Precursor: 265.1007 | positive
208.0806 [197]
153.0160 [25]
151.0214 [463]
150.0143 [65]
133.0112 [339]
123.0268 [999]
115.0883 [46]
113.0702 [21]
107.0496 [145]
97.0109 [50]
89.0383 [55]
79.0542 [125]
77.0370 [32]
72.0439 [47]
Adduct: [M+H]+
Formula: C13H16N2O2S
Fragments: 151.0214 C8H7OS+; 133.0112 C8H5S+; 123.0268 C7H7S+
Rdbe: 7
Groups: amide, lactam, piperazine, thiophene
Smiles: CN1CCN(C(=O)C2CC2c2ccsc2)CC1=O
Instrument: Bruker timsTOF Pro 2
Collision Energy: 40 eV
Ccs: 164.3
